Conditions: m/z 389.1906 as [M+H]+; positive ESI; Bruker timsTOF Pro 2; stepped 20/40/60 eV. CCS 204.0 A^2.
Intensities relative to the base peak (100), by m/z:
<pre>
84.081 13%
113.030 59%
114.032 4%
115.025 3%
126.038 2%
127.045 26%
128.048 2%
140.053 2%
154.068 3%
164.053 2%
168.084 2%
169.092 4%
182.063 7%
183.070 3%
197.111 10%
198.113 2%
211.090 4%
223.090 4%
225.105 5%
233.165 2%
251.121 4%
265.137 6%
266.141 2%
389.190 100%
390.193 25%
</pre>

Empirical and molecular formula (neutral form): C21H28N2O3S. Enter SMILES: COc1ccc(OC2CCN(C(=O)c3sc(C)nc3CC(C)C)CC2)cc1.
